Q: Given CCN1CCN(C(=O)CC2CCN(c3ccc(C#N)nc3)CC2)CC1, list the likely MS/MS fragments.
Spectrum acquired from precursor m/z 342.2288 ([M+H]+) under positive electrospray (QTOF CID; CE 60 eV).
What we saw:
72.0812 23
83.0493 5
84.0808 6
87.0917 8
103.0293 22
113.1075 14
115.1232 40
130.0404 42
132.0562 20
142.0530 6
144.0556 4
156.0560 8
169.0638 18
182.0716 15
184.0876 100
